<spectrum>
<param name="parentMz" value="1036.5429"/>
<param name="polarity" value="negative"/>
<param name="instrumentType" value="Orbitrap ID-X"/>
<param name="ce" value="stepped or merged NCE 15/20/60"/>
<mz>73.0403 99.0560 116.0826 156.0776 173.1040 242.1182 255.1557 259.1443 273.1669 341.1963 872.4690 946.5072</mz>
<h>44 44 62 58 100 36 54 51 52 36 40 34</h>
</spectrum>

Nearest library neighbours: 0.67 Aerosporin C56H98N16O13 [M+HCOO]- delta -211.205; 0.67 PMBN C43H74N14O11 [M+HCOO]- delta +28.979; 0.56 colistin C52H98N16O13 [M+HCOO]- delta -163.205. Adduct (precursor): [M+HCOO]-. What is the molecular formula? C44H73N13O13. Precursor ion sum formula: C45H74N13O15-. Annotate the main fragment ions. 946.5072 C42H68N13O12-. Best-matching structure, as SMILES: CC(=O)NC(C(=O)NC(CO)C(=O)NC1CCNC(=O)C(C(C)O)NC(=O)C(CCN)NC(=O)C(CCN)NC(=O)C(CC(C)C)NC(=O)C(Cc2ccccc2)NC(=O)C(CCN)NC1=O)C(C)O.
